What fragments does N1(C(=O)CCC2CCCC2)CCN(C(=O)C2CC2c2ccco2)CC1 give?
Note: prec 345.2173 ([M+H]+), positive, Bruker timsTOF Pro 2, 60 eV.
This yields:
>30%: 77.039	79.054	87.092	107.049
5-30%: 81.070	91.054	135.044
<5%: 81.033	107.086
